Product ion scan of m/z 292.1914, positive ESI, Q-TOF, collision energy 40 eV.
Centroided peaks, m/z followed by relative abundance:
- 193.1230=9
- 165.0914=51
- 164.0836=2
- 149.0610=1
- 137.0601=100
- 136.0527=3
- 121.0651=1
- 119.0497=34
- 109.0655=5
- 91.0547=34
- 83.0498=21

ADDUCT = [M+H]+
NEUTRAL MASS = 291.1834
FRAGMENTS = 165.0914 C10H13O2+, 137.0601 C8H9O2+, 119.0497 C8H7O+, 91.0547 C7H7+, 83.0498 C5H7O+
DIAGNOSTIC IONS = 91.0547 = benzyl/tropylium
FORMULA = C17H25NO3
SMILES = CCOc1ccc(CCNC(=O)C2CC2C)cc1OCC
